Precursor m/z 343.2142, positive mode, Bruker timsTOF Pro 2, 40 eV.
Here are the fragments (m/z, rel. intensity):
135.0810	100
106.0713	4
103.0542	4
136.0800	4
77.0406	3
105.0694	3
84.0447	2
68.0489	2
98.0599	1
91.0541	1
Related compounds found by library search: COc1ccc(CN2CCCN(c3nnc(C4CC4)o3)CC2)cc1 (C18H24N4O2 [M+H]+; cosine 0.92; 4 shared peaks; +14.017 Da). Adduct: [M+H]+. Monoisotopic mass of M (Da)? 342.2056. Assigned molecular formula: C19H26N4O2. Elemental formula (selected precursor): C19H27N4O2+. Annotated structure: COc1ccc(CNC2CCC(=O)N(C)C2c2ccnn2C)c(C)c1.
